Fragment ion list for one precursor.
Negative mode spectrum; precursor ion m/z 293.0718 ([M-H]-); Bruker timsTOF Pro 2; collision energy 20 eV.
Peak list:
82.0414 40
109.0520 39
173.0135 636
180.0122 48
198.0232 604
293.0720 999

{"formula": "C12H14N4O3S", "smiles": "O=S(=O)(NCCc1ncn[nH]1)c1cccc2c1OCC2"}
